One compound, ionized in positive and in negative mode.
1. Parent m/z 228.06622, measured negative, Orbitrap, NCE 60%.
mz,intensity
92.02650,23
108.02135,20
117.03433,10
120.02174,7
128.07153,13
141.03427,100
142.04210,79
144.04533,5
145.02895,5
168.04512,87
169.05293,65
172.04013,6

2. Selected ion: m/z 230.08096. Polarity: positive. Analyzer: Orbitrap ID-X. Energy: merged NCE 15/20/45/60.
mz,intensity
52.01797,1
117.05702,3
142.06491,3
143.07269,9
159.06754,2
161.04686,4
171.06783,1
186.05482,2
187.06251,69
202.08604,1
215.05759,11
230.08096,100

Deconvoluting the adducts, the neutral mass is 229.0735 from 228.06622 as [M-H]-, 229.0737 from 230.08096 as [M+H]+.
Q: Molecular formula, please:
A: C13H11NO3
Q: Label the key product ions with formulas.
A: from the [M+H]+ precursor, 215.05759 C12H9NO3+; 187.06251 C11H9NO2+; 143.07269 C10H9N+; 142.06491 C10H8N+
Q: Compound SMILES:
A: COc1ccc(-c2cncc(C(=O)O)c2)cc1
